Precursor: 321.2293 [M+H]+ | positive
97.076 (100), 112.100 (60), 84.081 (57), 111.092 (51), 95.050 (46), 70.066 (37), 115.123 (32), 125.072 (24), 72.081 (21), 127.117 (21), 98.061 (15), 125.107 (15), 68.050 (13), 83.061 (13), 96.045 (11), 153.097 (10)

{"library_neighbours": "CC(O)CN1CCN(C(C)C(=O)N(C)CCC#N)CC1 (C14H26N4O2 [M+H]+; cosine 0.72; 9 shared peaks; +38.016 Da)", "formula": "C17H28N4O2", "smiles": "CCN1CCN(C2CCN(C(=O)NCCc3ccco3)C2)CC1", "instrument": "Bruker timsTOF Pro 2", "collision_energy": "60 eV", "ccs": "175.3"}
